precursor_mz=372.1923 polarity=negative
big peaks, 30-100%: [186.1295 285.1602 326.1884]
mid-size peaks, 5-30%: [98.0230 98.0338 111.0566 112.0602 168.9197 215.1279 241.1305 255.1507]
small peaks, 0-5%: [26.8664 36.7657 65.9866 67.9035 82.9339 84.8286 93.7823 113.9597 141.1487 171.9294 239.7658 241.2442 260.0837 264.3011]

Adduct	[M+HCOO]-
Formula	C19H25N3O2
Fragments	326.1884 C19H24N3O2-; 285.1602 C17H21N2O2-; 186.1295 C13H16N-
Neutral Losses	CH2O2 (formic acid from the adduct) to 326.1884
Name	7-tert-butyl-N-(3,5-dimethyl-1,2-oxazol-4-yl)-1,2,3,4-tetrahydroisoquinoline-2-carboxamide
Smiles	Cc1noc(C)c1NC(=O)N1CCc2ccc(C(C)(C)C)cc2C1
Instrument	Bruker timsTOF Pro 2
Collision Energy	20/40/60 eV combined
Ccs	271.6
